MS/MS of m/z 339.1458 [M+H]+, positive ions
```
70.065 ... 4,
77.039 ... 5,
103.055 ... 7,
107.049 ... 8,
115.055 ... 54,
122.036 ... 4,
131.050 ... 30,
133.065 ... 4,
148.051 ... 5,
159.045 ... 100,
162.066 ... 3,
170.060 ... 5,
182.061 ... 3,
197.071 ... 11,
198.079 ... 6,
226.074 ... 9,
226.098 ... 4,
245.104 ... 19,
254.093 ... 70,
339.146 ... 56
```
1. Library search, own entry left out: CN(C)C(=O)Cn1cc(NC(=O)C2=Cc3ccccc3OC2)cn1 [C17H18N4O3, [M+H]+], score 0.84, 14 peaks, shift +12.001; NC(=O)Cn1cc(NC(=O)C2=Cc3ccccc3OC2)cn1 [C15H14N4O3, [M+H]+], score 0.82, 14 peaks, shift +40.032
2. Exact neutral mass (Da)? 338.1379
3. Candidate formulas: C9H20FN8O3P (+1.5 ppm), C17H26Cl2F2 (+1.7 ppm), C18H18N4O3 (+1.9 ppm), C16H23N2O4P (-3.0 ppm), C14H14N10O (+9.8 ppm); 54 CHNOPSFCl formulas within 10 ppm
4. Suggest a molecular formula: C18H18N4O3
5. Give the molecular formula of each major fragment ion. 254.093 C14H12N3O2+, 245.104 C12H13N4O2+, 226.074 C13H10N2O2+, 159.045 C10H7O2+, 131.050 C9H7O+, 115.055 C9H7+, 107.049 C7H7O+, 103.055 C8H7+
6. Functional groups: amide, benzene ring, pyrazole
7. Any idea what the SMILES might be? O=C(Cn1cc(NC(=O)C2=Cc3ccccc3OC2)cn1)NC1CC1
8. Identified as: N-{1-[(cyclopropylcarbamoyl)methyl]-1H-pyrazol-4-yl}-2H-chromene-3-carboxamide
9. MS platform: Bruker timsTOF Pro 2
10. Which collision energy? 20/40/60 eV combined
11. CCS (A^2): 191.9
